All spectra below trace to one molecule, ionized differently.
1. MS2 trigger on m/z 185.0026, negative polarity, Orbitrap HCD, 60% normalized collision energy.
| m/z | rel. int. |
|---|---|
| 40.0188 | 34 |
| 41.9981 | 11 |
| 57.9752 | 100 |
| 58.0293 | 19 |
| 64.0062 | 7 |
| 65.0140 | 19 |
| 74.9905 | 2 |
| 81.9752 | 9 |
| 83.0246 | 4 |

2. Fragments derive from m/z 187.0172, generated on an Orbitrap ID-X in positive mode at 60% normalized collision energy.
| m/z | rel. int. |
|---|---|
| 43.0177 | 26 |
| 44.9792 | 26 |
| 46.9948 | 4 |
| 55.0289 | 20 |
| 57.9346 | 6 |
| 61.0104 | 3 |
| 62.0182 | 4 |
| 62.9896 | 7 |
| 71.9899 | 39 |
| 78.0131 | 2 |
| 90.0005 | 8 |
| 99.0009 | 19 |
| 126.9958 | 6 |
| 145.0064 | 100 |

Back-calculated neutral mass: 186.0099 from 185.0026 as [M-H]-, 186.0099 from 187.0172 as [M+H]+.
1. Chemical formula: C6H6N2O3S
2. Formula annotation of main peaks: from the [M-H]- precursor, 81.9752 C3NS-; 58.0293 C2H4NO-; 41.9981 CNO-; 40.0188 C2H2N-
3. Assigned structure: s1cc(C(=O)O)nc1NC(C)=O
